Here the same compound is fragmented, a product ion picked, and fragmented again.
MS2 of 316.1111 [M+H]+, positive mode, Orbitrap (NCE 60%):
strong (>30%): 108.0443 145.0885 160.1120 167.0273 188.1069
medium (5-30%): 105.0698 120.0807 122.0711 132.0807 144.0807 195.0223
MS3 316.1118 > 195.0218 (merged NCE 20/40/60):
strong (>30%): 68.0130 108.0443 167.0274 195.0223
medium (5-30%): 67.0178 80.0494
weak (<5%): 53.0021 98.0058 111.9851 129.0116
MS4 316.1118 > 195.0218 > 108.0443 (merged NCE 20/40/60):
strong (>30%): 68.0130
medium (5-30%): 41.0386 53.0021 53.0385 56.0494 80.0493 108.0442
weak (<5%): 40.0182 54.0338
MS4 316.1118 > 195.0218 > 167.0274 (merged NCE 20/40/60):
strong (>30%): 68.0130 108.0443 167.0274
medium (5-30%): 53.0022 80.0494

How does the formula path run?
C16H18N3O2S+ -(C8H11N)-> C8H7N2O2S+ -(CO)-> C7H7N2OS+
Formula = C16H17N3O2S
Smiles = Cc1cccc(C)c1NC(=O)CC1CSc2nccc(=O)n21
